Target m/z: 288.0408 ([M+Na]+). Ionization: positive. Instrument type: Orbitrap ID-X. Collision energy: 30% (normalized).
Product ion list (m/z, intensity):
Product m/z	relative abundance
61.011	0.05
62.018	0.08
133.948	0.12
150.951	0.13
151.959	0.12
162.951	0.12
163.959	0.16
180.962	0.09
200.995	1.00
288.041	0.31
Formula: C13H12ClNO3
Smiles: c12ncccc1c(Cl)ccc2OCC(=O)OCC
